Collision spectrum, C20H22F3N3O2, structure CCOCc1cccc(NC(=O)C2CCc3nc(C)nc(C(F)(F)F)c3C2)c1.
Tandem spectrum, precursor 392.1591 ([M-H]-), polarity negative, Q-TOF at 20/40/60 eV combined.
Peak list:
105.058, 3%; 106.068, 2%; 150.092, 15%; 155.062, 2%; 175.064, 4%; 175.068, 5%; 195.074, 61%; 392.159, 100%
